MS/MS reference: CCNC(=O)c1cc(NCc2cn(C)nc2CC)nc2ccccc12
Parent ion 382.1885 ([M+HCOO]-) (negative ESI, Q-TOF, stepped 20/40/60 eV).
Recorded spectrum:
dominant, above 30% of base peak: 143.061, 336.184
intermediate, 5-30%: 265.146
CCS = 198.5
